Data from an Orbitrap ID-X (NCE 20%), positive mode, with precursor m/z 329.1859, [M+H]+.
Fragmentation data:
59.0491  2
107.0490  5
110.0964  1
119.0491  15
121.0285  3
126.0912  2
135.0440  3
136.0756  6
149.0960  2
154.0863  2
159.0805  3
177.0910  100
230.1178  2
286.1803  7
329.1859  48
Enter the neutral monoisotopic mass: 328.1787
Which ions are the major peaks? 177.0910 C11H13O2+; 136.0756 C8H10NO+; 119.0491 C8H7O+
Lost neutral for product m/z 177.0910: C8H12N2O
Empirical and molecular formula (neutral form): C19H24N2O3
What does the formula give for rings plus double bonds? 9
Any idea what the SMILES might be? CCCCOc1ccccc1C(=O)Nc1onc2c1CC(C)CC2
